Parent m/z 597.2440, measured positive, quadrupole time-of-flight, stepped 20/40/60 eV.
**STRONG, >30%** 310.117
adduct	[2M+Na]+
formula	C15H17N3O3
precursor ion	C30H34N6NaO6+
